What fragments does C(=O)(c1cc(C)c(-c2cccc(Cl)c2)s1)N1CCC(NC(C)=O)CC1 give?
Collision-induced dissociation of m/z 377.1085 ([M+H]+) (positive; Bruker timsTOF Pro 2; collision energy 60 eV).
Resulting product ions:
major, > 30 %:
163.032	234.998 [C12H8ClOS+]
moderate, 5–30 %:
127.055	128.063	171.027 [C11H7S+]	172.035 [C11H8S+]
minor, ≤ 5 %:
207.004 [C11H8ClS+]
Collision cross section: 195.8
